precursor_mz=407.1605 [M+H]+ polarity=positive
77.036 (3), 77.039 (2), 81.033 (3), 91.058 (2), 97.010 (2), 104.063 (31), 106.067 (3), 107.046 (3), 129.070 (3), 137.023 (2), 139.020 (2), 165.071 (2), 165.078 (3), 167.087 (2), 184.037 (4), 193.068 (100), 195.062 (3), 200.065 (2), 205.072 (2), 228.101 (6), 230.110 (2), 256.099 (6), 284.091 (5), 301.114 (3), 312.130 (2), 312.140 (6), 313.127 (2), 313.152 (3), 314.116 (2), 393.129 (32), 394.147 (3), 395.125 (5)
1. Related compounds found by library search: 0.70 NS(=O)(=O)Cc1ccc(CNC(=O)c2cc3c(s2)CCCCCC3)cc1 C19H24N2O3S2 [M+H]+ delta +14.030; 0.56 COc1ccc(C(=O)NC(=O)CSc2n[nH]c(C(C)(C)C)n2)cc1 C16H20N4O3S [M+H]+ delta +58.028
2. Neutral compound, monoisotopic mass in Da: 406.1529
3. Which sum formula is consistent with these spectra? C23H22N2O5
4. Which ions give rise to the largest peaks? 284.091 C16H14NO4+; 256.099 C15H14NO3+; 106.067 C7H8N+; 104.063 C8H8+
5. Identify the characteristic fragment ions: 77.039 = phenyl
6. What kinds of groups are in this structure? amide, lactam, phenol, benzene ring, furan
7. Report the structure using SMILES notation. CC1Oc2ccccc2N(CC(=O)N(Cc2ccc(O)cc2)Cc2ccco2)C1=O
8. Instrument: Bruker timsTOF Pro 2
9. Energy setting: 20/40/60 eV combined
10. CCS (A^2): 203.4
